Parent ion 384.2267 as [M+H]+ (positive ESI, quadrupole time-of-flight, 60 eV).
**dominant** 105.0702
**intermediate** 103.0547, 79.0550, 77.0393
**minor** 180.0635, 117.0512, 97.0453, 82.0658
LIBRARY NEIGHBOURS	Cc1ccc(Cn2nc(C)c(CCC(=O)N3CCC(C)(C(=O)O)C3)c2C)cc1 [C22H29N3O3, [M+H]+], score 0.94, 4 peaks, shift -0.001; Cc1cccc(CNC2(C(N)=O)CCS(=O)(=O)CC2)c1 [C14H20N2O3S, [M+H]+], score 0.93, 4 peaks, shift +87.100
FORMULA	C20H28F3N3O
PRECURSOR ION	C20H29F3N3O+
FRAGMENTS	105.0702 C8H9+, 103.0547 C8H7+
GROUPS	tertiary amine; urea; benzene ring; piperidine; trifluoromethyl
SMILES	Cc1ccccc1CN1CCC(NC(=O)N2CCCC(C(F)(F)F)C2)CC1
